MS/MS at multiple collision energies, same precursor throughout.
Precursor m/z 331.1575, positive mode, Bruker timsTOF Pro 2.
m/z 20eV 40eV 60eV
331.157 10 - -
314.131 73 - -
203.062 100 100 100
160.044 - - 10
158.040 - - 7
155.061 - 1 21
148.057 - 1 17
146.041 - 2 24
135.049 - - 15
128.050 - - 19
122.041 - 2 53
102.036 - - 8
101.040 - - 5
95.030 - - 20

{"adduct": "[M+H]+", "fragments": "314.131 C17H17FN3O2+; 203.062 C11H8FN2O+; 160.044 C9H5FN2+; 146.041 C9H5FN+; 95.030 C6H4F+", "formula": "C17H19FN4O2", "smiles": "Cc1cn(-c2ccccc2F)nc1C(=O)NC1CCC(C(N)=O)C1"}
